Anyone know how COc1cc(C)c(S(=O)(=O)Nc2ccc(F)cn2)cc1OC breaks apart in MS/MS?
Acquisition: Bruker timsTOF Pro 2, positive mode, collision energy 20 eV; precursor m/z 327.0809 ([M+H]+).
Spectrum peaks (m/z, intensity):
mz = [151.0761,152.0839,167.0708,215.0381,231.0934,261.1044,263.1195,327.0810];
I = [20,100,7,7,6,9,8,47];
ion = ["","","","C9H11O4S+","","","","C14H16FN2O4S+"]
Ion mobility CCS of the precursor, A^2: 173.7
